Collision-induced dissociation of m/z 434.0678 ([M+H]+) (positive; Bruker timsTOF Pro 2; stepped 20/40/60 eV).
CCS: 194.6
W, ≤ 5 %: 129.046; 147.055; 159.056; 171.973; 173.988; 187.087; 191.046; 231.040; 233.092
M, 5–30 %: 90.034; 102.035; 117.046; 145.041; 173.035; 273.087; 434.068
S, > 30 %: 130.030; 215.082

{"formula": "C20H17Cl2N3O4", "smiles": "CCCn1nc(C(=O)OCC(=O)Nc2c(Cl)cccc2Cl)c2ccccc2c1=O", "name": "[(2,6-dichlorophenyl)carbamoyl]methyl 4-oxo-3-propyl-3,4-dihydrophthalazine-1-carboxylate"}
